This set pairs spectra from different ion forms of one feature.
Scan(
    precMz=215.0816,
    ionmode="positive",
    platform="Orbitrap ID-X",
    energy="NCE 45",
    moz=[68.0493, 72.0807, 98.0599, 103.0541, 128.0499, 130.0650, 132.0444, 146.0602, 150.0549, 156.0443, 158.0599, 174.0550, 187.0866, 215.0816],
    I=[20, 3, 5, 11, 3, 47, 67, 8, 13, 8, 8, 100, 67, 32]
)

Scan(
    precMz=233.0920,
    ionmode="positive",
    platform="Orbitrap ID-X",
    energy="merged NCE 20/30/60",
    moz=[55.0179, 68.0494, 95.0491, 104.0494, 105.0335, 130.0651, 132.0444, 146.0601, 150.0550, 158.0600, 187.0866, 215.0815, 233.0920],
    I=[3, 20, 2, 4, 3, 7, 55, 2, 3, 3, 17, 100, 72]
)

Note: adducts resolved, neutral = 232.0849 from 215.0816 as [M+H-H2O]+, 232.0847 from 233.0920 as [M+H]+.
Identify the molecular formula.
C12H12N2O3
Which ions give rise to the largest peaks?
from the [M+H]+ precursor, 215.0815 C12H11N2O2+; 187.0866 C11H11N2O+; 158.0600 C10H8NO+
What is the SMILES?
Cn1c(CCC(=O)O)nc2ccccc2c1=O
